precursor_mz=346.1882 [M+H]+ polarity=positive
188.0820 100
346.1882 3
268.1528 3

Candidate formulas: C9H25ClFN9O2 (+1.6 ppm), C16H31Cl2F2N (+2.2 ppm), C17H23N5O3 (+2.4 ppm), C15H25F2N5S (+3.0 ppm), C13H27F3N3O2P (+4.7 ppm); 19 CHNOPSFCl formulas within 5 ppm. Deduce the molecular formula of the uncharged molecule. C17H23N5O3. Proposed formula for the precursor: C17H24N5O3+. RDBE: 9. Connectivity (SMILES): COCC(=O)N1CCN(C(=O)c2cnc3c(cnn3C(C)C)c2)CC1. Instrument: Orbitrap ID-X. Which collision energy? NCE 20.
